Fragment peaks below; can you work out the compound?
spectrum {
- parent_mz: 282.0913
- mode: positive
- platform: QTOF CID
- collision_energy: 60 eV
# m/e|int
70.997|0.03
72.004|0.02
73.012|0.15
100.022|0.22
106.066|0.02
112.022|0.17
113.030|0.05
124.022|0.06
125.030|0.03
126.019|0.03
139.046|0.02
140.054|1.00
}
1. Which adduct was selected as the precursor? [M+H]+
2. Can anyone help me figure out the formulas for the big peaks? 140.054 C7H10NS+; 125.030 C6H7NS+; 124.022 C6H6NS+; 100.022 C4H6NS+
3. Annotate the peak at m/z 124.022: C6H6NS+
4. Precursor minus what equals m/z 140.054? C5H6N2O3
5. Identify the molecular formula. C12H15N3O3S
6. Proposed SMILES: COc1cc(C(=O)NC(C)(C)c2nc(C)cs2)on1
